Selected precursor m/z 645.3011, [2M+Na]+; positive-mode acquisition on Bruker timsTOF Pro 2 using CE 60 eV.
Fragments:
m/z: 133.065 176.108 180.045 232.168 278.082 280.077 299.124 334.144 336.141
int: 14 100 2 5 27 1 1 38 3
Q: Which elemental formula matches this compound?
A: C16H25NO3S
Q: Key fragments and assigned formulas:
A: 278.082 C12H17NNaO3S+, 176.108 C11H14NO+, 133.065 C9H9O+
Q: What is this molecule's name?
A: N-tert-butyl-N-(2-methanesulfonylethyl)-2,3-dimethylbenzamide
Q: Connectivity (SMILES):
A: CC(C)(C)N(CCS(C)(=O)=O)C(=O)c1cccc(C)c1C
